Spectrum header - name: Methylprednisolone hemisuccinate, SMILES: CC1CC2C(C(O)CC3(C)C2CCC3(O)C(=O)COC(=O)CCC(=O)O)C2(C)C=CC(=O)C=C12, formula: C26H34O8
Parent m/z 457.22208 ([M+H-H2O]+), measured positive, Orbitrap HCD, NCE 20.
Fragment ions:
| m/z | rel. int. |
|---|---|
| 101.02296 | 50 |
| 135.08003 | 99 |
| 161.09602 | 64 |
| 253.15877 | 100 |
| 303.17462 | 51 |
| 321.18500 | 46 |
